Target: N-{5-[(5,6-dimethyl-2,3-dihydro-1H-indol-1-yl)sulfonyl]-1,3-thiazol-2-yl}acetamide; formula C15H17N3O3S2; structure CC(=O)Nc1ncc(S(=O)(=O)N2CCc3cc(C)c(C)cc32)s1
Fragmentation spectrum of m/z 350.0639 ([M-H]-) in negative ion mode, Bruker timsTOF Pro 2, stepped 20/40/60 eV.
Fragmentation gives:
tall [30-100%]: [144.0818 [C10H10N-], 146.0976 [C10H12N-], 350.0640 [C15H16N3O3S2-]]
medium [5-30%]: [83.0252, 95.9786 [C3N2S-], 138.9973 [C5H3N2OS-], 155.9996, 203.9667 [C5H4N2O3S2-], 210.0597 [C10H12NO2S-], 244.0919, 286.1021]
short [0-5%]: [64.9704 [HO2S-], 113.9892]
CCS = 178.7
